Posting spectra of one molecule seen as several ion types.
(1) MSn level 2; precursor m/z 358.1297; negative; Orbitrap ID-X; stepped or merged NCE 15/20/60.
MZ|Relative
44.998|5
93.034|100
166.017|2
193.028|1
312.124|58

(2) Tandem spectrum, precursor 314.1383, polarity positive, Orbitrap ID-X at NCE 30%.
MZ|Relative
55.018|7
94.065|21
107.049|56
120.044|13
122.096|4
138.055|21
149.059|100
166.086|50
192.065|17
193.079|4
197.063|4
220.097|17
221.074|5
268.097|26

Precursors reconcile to 313.1315 from 358.1297 as [M+HCOO]-, 313.1310 from 314.1383 as [M+H]+.
Question: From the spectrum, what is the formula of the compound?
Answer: C18H19NO4
Question: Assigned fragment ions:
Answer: from the [M+H]+ precursor, 268.097 C16H14NO3+, 166.086 C9H12NO2+, 149.059 C9H9O2+, 138.055 C7H8NO2+, 107.049 C7H7O+
Question: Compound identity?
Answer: ethyl 3-(3-phenoxypropanoylamino)benzoate
Question: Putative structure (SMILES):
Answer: CCOC(=O)c1cccc(NC(=O)CCOc2ccccc2)c1
